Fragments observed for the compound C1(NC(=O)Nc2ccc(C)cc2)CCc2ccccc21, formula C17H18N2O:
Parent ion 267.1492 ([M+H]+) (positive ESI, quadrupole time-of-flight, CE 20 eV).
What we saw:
108.081:99[C7H10N+] 117.070:578[C9H9+] 134.061:34[C8H8NO+] 151.087:999[C8H11N2O+]
CCS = 164.8
